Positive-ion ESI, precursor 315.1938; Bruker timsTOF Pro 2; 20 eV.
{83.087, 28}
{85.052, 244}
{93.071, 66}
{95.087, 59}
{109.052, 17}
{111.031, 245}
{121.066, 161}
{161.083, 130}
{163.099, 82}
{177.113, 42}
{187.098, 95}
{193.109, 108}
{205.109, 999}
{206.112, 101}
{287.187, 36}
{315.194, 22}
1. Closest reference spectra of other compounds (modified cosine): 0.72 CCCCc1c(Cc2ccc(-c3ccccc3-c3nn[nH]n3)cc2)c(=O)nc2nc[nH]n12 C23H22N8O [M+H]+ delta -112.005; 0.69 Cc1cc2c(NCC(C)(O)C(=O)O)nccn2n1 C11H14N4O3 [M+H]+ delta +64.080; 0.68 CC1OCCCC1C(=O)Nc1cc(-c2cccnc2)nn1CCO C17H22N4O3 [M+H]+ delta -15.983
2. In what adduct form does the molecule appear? [M+H]+
3. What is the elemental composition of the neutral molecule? C16H22N6O
4. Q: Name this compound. 3-[3-(but-3-yn-1-yl)-3H-diazirin-3-yl]-N-(1-cyclohexyl-1H-1,2,4-triazol-3-yl)propanamide
5. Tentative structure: C#CCCC1(CCC(=O)Nc2ncn(C3CCCCC3)n2)N=N1
